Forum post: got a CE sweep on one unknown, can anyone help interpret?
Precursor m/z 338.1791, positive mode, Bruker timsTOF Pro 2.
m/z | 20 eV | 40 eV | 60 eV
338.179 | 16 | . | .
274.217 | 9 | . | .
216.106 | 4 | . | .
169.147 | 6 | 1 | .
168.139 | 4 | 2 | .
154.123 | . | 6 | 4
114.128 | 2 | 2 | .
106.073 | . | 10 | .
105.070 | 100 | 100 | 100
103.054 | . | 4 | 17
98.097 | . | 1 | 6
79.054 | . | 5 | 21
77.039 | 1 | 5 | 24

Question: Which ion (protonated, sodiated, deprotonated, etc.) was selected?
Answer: [M+H]+
Question: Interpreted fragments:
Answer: 105.070 C8H9+; 103.054 C8H7+; 79.054 C6H7+; 77.039 C6H5+
Question: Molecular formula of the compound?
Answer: C18H27NO3S
Question: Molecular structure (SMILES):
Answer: O=S(=O)(Cc1ccccc1C)C(C)C(=O)N1CC(C)CC(C)C1
